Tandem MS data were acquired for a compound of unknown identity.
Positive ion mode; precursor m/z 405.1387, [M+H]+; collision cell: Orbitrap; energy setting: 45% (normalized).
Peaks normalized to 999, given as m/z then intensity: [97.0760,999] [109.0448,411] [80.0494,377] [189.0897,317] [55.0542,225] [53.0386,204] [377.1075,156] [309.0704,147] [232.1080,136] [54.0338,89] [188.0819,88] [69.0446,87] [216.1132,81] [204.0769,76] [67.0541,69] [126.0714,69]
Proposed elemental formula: C19H21FN4O3S
What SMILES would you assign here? Cc1[nH]c(-c2nnc(C3CCC3)o2)c(C)c1S(=O)(=O)NCc1ccccc1F
Annotated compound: 5-(5-CYCLOBUTYL-1,3,4-OXADIAZOL-2-YL)-N-[(2-FLUOROPHENYL)METHYL]-2,4-DIMETHYL-1H-PYRROLE-3-SULFONAMIDE
